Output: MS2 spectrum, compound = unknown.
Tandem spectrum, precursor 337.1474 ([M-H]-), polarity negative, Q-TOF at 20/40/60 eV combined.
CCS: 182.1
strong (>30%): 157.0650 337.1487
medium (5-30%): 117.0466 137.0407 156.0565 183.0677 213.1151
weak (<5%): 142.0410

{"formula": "C19H19FN4O", "smiles": "Nc1nc(CN2CCOC(c3ccc(F)cc3)C2)nc2ccccc12"}
